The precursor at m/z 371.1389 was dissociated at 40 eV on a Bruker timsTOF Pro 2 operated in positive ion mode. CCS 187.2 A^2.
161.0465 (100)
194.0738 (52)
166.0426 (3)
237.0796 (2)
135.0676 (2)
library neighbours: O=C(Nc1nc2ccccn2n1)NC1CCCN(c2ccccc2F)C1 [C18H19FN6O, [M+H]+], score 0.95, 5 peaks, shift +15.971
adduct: [M+H]+
formula: C18H19ClN6O
fragments: 194.0738 C11H13ClN+; 166.0426 C9H9ClN+; 161.0465 C7H5N4O+
smiles: O=C(Nc1nc2ccccn2n1)NC1CCCN(c2ccccc2Cl)C1
